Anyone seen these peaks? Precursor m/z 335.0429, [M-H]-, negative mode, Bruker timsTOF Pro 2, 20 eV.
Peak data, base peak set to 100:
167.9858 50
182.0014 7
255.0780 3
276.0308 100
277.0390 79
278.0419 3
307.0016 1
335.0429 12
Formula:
C15H13ClN2O5
Please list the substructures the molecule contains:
carboxylic acid; amide; benzene ring; aryl chloride
Structure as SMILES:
O=C(O)COc1ccc(NC(=O)c2cc(C3CC3)no2)cc1Cl
